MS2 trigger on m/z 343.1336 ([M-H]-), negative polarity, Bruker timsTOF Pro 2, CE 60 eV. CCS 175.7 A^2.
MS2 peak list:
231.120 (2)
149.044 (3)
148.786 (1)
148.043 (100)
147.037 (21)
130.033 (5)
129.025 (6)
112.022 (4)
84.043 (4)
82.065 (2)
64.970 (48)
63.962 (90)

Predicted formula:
C15H24N2O5S
Translate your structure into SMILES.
O=C(O)C1(C(=O)N2CCCC(S(=O)(=O)NC3CCCC3)C2)CC1
What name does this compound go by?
1-[3-(cyclopentylsulfamoyl)piperidine-1-carbonyl]cyclopropane-1-carboxylic acid
